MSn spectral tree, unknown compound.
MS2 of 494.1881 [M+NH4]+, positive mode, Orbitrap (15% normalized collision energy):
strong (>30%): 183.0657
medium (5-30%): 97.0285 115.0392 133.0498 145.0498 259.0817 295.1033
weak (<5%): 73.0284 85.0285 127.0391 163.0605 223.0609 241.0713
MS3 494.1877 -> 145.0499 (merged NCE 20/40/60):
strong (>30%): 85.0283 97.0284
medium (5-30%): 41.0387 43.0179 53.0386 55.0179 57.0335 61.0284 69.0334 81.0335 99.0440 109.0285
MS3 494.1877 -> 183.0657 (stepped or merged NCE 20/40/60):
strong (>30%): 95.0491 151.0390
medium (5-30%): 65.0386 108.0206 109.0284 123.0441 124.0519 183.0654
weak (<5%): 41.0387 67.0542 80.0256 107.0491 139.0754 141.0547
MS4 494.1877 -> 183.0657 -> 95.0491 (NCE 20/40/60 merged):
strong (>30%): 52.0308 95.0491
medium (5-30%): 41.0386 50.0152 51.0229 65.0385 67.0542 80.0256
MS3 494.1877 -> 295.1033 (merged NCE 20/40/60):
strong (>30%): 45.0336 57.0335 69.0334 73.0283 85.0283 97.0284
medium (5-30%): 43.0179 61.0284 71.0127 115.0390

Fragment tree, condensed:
C20H32NO13+ -(C14H23NO9)-> C6H9O4+
C20H32NO13+ -(C11H21NO9)-> C9H11O4+ -(C3H4O3)-> C6H7O+
C20H32NO13+ -(C9H13NO4)-> C11H19O9+
MolecularFormula: C20H28O13. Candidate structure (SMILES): COC(=O)c1ccc(OC)cc1OC1OC(COC2OCC(O)C(O)C2O)C(O)C(O)C1O. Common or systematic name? Primeverin.
